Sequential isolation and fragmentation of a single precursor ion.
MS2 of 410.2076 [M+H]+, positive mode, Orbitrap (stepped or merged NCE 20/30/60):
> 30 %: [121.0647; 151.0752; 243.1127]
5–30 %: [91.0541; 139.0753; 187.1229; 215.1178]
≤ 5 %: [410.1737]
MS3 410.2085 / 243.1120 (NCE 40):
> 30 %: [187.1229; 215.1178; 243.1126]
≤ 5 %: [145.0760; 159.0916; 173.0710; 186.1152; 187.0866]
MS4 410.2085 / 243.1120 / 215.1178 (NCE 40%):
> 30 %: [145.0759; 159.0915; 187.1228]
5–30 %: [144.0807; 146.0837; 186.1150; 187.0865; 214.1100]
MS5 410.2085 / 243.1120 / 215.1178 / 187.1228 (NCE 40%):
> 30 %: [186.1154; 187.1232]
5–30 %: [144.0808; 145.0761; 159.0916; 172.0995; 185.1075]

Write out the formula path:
C23H28N3O4+, minus C9H13NO2 gives C14H15N2O2+, minus CO gives C13H15N2O+, minus CO gives C12H15N2+
1. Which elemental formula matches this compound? C23H27N3O4
2. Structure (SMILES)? COc1ccc(CNC(=O)c2ccc3c(c2)N(C)C(=O)C2CCCCN32)c(OC)c1
3. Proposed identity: N-[(2,4-DIMETHOXYPHENYL)METHYL]-5-METHYL-6-OXO-5H,6H,6AH,7H,8H,9H,10H-PYRIDO[1,2-A]QUINOXALINE-3-CARBOXAMIDE
